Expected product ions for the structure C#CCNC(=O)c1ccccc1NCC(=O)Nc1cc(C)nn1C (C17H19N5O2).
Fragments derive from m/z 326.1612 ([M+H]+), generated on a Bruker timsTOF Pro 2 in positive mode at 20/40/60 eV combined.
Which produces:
* 77.0388 = 0.18 = C6H5+
* 104.0502 = 0.08 = C7H6N+
* 105.0342 = 0.12 = C7H5O+
* 112.0877 = 0.13 = C5H10N3+
* 113.0717 = 0.08
* 120.0452 = 0.07 = C7H6NO+
* 124.0877 = 0.07 = C6H10N3+
* 131.0612 = 0.06 = C8H7N2+
* 132.0452 = 1.00 = C8H6NO+
* 138.0670 = 0.16 = C6H8N3O+
* 150.0660 = 0.31 = C7H8N3O+
* 187.0869 = 0.06 = C11H11N2O+
* 243.1246 = 0.23 = C13H15N4O+
* 253.1088 = 0.33 = C14H13N4O+
* 271.1190 = 0.20 = C14H15N4O2+
* 326.1614 = 0.15 = C17H20N5O2+
CCS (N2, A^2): 179.4
